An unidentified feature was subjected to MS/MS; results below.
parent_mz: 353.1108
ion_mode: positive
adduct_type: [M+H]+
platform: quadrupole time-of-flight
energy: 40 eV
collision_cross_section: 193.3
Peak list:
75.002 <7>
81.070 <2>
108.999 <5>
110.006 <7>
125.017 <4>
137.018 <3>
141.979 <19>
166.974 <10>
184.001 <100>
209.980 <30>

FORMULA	C15H20N4O2S2
RDBE	8
SMILES	c1(-c2nnc(NC(=O)NCCC3CC(OCC)C3)s2)ccsc1
